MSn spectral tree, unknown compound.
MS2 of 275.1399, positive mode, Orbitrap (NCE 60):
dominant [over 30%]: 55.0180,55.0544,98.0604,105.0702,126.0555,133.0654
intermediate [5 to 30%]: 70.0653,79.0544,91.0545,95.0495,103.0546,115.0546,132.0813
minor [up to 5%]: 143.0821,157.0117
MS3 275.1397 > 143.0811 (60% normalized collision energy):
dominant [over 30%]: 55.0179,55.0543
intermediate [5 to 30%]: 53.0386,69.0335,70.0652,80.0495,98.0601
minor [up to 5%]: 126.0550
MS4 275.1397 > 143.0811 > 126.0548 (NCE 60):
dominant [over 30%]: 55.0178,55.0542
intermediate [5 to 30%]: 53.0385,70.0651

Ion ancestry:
C15H19N2O3+ -(C9H8O)-> C6H11N2O2+ -(H3N)-> C6H8NO2+
Which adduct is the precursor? [M+H]+
Molecular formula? C15H18N2O3
Output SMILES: O=C1CC(C(=O)NC2c3ccccc3CC2O)CCN1
